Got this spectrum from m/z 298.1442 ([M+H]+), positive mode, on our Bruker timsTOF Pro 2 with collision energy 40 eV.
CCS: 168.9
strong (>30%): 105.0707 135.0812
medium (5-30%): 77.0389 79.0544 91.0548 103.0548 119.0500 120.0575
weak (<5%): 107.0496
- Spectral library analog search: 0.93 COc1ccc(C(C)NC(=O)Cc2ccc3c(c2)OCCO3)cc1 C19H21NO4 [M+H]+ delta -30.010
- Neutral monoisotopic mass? 297.1365
- Which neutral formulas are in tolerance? C18H19NO3 (+1.4 ppm), C12H25Cl2N3O (-1.8 ppm), C12H21F2NO5 (-6.2 ppm), C11H24FN3OS2 (+8.2 ppm); 27 CHNOPSFCl formulas within 10 ppm
- State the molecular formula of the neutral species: C18H19NO3
- Precursor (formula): C18H20NO3+
- Which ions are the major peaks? 135.0812 C9H11O+, 105.0707 C8H9+, 91.0548 C7H7+
- Are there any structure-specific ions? 91.0548 = benzyl/tropylium, 77.0389 = phenyl
- What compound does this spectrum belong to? N-[2-(4-methoxyphenyl)ethyl]-2,3-dihydro-1-benzofuran-2-carboxamide
- Give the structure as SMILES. COc1ccc(CCNC(=O)C2Cc3ccccc3O2)cc1
